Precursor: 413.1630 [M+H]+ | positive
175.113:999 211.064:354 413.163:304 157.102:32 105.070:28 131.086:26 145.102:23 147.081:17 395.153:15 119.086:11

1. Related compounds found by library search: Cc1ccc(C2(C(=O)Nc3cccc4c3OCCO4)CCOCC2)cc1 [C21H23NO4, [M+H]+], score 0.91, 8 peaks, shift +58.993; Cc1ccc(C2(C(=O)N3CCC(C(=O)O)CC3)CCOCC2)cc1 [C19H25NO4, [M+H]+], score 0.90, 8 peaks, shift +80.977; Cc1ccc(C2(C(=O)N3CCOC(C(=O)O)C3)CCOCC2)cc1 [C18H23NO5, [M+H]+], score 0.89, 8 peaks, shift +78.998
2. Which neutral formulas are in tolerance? C23H25ClN2O3 (+0.9 ppm), C9H24F4N10S2 (-1.4 ppm), C17H31ClFN2O2PS (+9.9 ppm); 163 CHNOPSFCl formulas within 10 ppm
3. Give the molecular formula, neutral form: C23H25ClN2O3
4. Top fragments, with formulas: 211.064 C10H12ClN2O+; 175.113 C12H15O+; 157.102 C12H13+
5. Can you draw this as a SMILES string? Cc1ccc(C2(C(=O)NC3CCN(c4cccc(Cl)c4)C3=O)CCOCC2)cc1
6. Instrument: Bruker timsTOF Pro 2
7. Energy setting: 20 eV
8. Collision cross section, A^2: 204.5
